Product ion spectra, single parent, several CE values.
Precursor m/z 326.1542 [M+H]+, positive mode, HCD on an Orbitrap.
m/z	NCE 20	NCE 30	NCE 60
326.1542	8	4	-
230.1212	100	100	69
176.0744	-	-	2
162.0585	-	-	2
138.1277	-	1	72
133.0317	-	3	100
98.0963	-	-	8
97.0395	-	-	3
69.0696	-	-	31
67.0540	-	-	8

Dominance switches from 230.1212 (C11H20NO2S+) to 133.0317 (C5H9O2S+) across the collision energy range.
Question: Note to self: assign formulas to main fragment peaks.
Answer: 230.1212 C11H20NO2S+, 138.1277 C9H16N+, 133.0317 C5H9O2S+, 69.0696 C5H9+
Question: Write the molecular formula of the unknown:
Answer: C15H23N3O3S
Question: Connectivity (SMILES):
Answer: O=S1(=O)CCC(CN2CCC(COc3ncccn3)CC2)C1
